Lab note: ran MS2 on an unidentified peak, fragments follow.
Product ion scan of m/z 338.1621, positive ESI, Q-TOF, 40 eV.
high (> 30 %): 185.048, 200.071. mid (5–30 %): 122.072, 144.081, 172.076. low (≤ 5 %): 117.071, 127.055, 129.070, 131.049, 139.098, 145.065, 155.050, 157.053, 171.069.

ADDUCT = [M+H]+
NEUTRAL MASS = 337.1539
PRECURSOR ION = C18H20N5O2+
FRAGMENTS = 200.071 C12H10NO2+; 172.076 C11H10NO+; 155.050 C11H7O+; 144.081 C10H10N+; 122.072 C6H8N3+
FORMULA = C18H19N5O2
RDBE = 12
GROUPS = amide, methoxy, aniline nitrogen, benzene ring, pyrimidine
SMILES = COc1ccccc1-c1c[nH]cc1C(=O)NCCNc1ncccn1
